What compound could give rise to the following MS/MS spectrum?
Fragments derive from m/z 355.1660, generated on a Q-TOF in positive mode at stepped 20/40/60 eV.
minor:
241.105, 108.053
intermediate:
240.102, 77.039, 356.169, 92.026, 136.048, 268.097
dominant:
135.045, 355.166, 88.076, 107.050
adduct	[M+H]+
diagnostic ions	135.045 = methylenedioxybenzyl or methoxybenzoyl; 77.039 = phenyl
formula	C20H22N2O4
rdbe	11
smiles	COc1cccc(C(=O)Nc2ccc(CC(=O)N3CCOCC3)cc2)c1
name	3-methoxy-N-{4-[2-(morpholin-4-yl)-2-oxoethyl]phenyl}benzamide
